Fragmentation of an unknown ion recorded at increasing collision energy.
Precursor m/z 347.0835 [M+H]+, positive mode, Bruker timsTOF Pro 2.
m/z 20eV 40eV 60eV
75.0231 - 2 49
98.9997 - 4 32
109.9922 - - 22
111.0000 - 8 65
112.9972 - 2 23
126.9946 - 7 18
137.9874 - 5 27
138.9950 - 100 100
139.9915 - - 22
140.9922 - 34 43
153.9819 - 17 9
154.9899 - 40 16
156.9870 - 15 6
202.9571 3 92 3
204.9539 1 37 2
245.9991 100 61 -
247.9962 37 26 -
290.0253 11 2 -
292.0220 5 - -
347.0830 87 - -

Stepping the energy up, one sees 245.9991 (C9H9ClNO3S+) lose its lead to 138.9950 (C7H4ClO+).
What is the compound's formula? C14H19ClN2O4S. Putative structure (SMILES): CC1CN(C(=O)c2cc(S(=O)(=O)N(C)C)ccc2Cl)CCO1.
